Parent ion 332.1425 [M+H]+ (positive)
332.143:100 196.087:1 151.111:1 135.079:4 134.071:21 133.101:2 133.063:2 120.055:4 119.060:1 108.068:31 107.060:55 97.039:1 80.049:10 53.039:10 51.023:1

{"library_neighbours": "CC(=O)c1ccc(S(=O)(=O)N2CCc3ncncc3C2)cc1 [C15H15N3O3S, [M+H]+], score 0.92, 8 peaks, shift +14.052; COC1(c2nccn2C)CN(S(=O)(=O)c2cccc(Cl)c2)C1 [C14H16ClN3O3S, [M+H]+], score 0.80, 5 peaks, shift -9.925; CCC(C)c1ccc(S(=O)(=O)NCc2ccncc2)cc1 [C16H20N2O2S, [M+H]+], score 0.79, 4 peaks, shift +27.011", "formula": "C17H21N3O2S", "precursor_ion": "C17H22N3O2S+", "smiles": "N1(S(=O)(=O)c2c(C)c(C)cc(C)c2C)CCc2ncncc2C1", "instrument": "Orbitrap ID-X, MSn scans merged into one pseudo-MS2", "collision_energy": "merged NCE 15/20/40/45/60"}
